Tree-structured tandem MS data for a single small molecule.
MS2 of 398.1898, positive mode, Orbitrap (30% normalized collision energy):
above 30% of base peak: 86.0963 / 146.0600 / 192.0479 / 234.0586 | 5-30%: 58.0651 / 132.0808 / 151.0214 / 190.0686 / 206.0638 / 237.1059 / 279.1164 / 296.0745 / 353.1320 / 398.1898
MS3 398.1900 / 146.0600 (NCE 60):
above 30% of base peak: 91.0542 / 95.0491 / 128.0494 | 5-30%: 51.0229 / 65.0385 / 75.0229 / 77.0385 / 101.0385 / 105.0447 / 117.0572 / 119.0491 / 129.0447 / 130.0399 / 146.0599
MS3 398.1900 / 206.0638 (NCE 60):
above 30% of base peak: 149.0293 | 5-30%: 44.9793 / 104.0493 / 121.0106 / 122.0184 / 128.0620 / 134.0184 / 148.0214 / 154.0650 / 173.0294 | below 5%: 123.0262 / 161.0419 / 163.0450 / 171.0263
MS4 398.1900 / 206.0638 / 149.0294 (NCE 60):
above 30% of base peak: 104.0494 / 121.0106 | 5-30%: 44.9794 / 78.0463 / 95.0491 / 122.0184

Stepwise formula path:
C22H28N3O2S+, minus C13H20N2OS gives C9H8NO+
C22H28N3O2S+, minus C11H16N2O gives C11H12NOS+, minus C3H5O gives C8H7NS+
ADDUCT: [M+H]+
FORMULA: C22H27N3O2S
SMILES: CCNC(C)CNC(=O)c1ccccc1SCC(=O)N1CCc2ccccc21
